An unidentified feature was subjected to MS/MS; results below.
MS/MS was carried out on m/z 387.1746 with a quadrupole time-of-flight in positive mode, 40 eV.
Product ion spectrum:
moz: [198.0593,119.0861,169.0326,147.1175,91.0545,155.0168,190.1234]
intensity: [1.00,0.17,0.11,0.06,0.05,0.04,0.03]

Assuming [M+H]+, what neutral mass results? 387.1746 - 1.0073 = 386.1673 Da.
Considering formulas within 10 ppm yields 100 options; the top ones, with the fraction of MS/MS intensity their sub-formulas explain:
C21H24ClFN4 -0.1 ppm, 100%
C21H26N2O3S +2.4 ppm, 100%
C13H22N8O6 +2.8 ppm, 100%
Candidates C21H26N2O3S and C13H22N8O6 share identical fragment coverage; final call C21H26N2O3S (+2.4 ppm, RDBE 10).
Fragment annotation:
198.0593 C9H12NO2S+, loss of C12H15NO
190.1234 C12H16NO+, loss of C9H11NO2S
169.0326 C8H9O2S+, loss of C13H18N2O
155.0168 C7H7O2S+, loss of C14H20N2O
147.1175 C11H15+, loss of C10H12N2O3S
119.0861 C9H11+, loss of C12H16N2O3S
91.0545 C7H7+, loss of C14H20N2O3S; benzyl/tropylium
Which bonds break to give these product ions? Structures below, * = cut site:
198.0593 *N1CCS(=O)(=O)c2ccccc2C1
190.1234 *C(=O)NC(C)Cc1ccc(C)cc1C
147.1175 *C(C)Cc1ccc(C)cc1C
119.0861 *Cc1ccc(C)cc1C
Everything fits Cc1ccc(CC(C)NC(=O)N2CCS(=O)(=O)c3ccccc3C2)c(C)c1, a C21H26N2O3S molecule.
